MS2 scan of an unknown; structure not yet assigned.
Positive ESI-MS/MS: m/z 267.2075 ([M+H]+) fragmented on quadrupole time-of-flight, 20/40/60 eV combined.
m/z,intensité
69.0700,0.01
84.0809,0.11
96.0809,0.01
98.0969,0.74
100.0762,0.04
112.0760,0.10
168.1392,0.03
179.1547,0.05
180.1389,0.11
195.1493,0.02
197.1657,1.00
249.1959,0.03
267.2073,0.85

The [M+H]+ assignment implies a neutral mass of 267.2075 - 1.0073 = 266.2002 Da.
Formula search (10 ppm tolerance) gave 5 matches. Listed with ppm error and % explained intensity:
C8H26N8S +0.4 ppm, 38%
C15H26N2O2 +3.0 ppm, 100%
C10H27ClN6 +6.2 ppm, 0%
C8H23FN8O +8.8 ppm, 49%
Peak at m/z 197.1657: consistent with C11H21N2O+ from C15H26N2O2, impossible for C8H23FN8O.
C15H26N2O2 explains the most fragment signal, so it is taken as the formula (+3.0 ppm, 4 rings plus double bonds).
My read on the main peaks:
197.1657 C11H21N2O+, loss of C4H6O
180.1389 C11H18NO+, loss of C4H9NO
112.0760 C6H10NO+, loss of C9H17NO
98.0969 C6H12N+, loss of C9H15NO2
84.0809 C5H10N+, loss of C10H17NO2; tetrahydropyridinium (piperidine type)
Pieces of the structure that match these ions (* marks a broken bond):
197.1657 *N1CCC(CN2CCCCC2=O)CC1
180.1389 *CCC(CC*)CN1CCCCC1=O
112.0760 *CN1CCCCC1=O
98.0969 *CC1CCN(*)CC1
Verdict: C1(CN2CCCCC2=O)CCN(C(=O)C(C)C)CC1 (formula C15H26N2O2).
